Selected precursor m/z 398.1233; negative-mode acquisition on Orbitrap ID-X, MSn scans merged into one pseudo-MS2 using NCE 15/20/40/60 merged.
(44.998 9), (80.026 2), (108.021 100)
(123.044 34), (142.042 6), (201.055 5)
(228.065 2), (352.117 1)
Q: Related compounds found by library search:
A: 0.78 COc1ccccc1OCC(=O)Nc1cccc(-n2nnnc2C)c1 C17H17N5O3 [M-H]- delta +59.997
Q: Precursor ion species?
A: [M+HCOO]-
Q: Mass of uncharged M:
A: 353.1263
Q: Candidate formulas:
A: C11H18F3N7OS (+1.5 ppm), C8H19F4N7O2S (-1.7 ppm), C10H20ClF4N5O2 (+2.6 ppm), C20H19NO5 (-3.5 ppm), C11H21FN5O5P (-3.8 ppm); 40 CHNOPSFCl formulas within 5 ppm
Q: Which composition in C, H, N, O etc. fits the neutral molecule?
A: C20H19NO5
Q: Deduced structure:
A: c1cc(C(=O)OC)ccc1C(=O)NCC#CCOc1ccccc1OC
